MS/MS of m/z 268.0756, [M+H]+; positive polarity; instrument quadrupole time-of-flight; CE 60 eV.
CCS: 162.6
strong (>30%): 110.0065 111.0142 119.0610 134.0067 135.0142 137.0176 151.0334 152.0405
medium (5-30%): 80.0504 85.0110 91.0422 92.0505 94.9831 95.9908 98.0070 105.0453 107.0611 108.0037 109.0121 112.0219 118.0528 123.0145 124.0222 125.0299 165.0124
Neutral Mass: 267.0678
Candidate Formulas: C19H9NO (-0.3 ppm), C11H13N3O3S (+2.1 ppm), C9H15F2N3S2 (+2.9 ppm), C10H15ClFNO4 (+3.6 ppm), C9H18NO4PS (-4.1 ppm); 28 CHNOPSFCl formulas within 10 ppm
Formula: C11H13N3O3S
Fragments: 151.0334 C7H7N2S+, 137.0176 C6H5N2S+, 135.0142 C7H5NS+
Smiles: COC(=O)CNC(=O)c1cc2c(C)nn(C)c2s1
